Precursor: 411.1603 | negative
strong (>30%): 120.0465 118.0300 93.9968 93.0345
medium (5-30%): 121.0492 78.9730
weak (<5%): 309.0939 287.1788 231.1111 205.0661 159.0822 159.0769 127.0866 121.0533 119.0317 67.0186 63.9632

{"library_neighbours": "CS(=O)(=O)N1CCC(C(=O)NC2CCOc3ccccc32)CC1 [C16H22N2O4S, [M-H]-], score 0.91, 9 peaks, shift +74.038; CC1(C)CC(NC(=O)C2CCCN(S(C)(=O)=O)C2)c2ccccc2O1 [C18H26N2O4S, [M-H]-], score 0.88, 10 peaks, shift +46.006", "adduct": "[M+HCOO]-", "neutral_mass": "366.1613", "candidate_formulas": "C18H32ClFS2 (+0.8 ppm), C18H26N2O4S (+2.1 ppm), C14H26N2O9 (-4.7 ppm), C15H27ClF4O3 (+9.9 ppm); 76 CHNOPSFCl formulas within 10 ppm", "formula": "C18H26N2O4S", "smiles": "CC1(C)CC(NC(=O)C2CCN(S(C)(=O)=O)CC2)c2ccccc2O1", "instrument": "Bruker timsTOF Pro 2", "collision_energy": "60 eV", "ccs": "202.1"}
